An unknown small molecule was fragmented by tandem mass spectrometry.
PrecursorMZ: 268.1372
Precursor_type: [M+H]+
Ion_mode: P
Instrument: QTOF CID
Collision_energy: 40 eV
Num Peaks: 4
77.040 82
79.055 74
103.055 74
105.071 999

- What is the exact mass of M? 267.1293
- Any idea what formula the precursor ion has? C14H22NO2S+
- Formula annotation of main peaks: 105.071 C8H9+; 103.055 C8H7+; 77.040 C6H5+
- What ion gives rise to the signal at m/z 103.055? C8H7+
- Product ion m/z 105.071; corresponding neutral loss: C6H13NO2S
- Key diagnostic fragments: 77.040 = phenyl
- So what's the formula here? C14H21NO2S
- What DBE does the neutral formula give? 5
- Which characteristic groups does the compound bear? tertiary amine, benzene ring
- SMILES: CCN(Cc1ccccc1C)C1CCS(=O)(=O)C1
